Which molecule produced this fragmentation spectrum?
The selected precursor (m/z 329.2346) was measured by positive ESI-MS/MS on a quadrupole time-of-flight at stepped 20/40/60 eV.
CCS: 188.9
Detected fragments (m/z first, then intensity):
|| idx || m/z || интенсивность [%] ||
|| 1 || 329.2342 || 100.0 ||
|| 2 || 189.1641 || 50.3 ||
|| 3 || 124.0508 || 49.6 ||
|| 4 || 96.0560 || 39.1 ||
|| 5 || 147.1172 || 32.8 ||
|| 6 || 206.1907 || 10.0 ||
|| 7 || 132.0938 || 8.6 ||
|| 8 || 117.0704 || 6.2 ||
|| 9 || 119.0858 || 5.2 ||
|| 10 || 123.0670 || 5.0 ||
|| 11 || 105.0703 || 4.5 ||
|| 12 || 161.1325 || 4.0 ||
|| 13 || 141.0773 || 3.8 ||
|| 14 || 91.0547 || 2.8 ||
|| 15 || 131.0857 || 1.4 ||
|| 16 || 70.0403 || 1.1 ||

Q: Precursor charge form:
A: [M+H]+
Q: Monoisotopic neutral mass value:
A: 328.2263
Q: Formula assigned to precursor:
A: C19H29N4O+
Q: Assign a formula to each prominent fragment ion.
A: 189.1641 C14H21+, 124.0508 C5H6N3O+, 96.0560 C4H6N3+
Q: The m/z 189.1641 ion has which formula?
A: C14H21+
Q: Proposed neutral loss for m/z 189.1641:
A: C5H8N4O
Q: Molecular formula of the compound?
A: C19H28N4O
Q: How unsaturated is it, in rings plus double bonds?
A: 8
Q: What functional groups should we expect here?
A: amide; benzene ring
Q: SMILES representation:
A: CC(C)(C)c1ccc(C(C)(C)CNC(=O)CCc2nnc[nH]2)cc1
